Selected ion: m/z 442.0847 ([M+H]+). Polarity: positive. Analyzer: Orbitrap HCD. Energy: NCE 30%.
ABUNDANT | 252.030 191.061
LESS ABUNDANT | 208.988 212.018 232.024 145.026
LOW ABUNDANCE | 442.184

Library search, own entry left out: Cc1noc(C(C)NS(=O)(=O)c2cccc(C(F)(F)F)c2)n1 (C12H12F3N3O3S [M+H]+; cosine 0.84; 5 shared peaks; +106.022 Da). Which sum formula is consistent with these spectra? C19H15F4N3O3S. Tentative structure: O=S(=O)(NCCOc1ccc(-c2ccc(F)cc2)nn1)c1ccccc1C(F)(F)F.
